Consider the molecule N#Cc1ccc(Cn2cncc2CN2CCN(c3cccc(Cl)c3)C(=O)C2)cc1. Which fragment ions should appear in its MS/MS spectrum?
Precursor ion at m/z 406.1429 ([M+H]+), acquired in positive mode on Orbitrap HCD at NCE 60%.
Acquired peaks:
54.034:4[C3H4N+] 56.049:15[C3H6N+] 81.045:61[C4H5N2+] 82.052:38[C4H6N2+] 89.038:5[C7H5+] 95.060:5[C5H7N2+] 116.049:100[C8H6N+] 122.071:4[C6H8N3+] 140.026:3[C7H7ClN+] 154.042:6[C8H9ClN+] 168.058:3[C9H11ClN+] 181.053:15[C9H10ClN2+] 184.087:9[C11H10N3+] 195.068:21[C10H12ClN2+] 196.087:5[C12H10N3+] 209.048:11[C10H10ClN2O+]
